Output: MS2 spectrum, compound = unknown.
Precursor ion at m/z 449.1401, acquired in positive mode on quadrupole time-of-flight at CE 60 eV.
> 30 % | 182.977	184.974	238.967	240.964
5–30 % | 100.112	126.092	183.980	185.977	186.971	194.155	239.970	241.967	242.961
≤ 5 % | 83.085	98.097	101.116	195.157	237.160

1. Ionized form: [M+H]+
2. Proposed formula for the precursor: C23H27Cl2N2O3+
3. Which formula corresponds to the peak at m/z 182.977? C9H5Cl2+
4. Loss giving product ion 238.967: C12H22N2O
5. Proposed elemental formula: C23H26Cl2N2O3
6. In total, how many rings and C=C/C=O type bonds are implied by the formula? 11
7. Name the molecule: 1-{1-[5-(2,3-dichlorophenyl)furan-2-carbonyl]piperidine-4-carbonyl}azepane
8. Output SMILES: O=C(c1ccc(-c2cccc(Cl)c2Cl)o1)N1CCC(C(=O)N2CCCCCC2)CC1
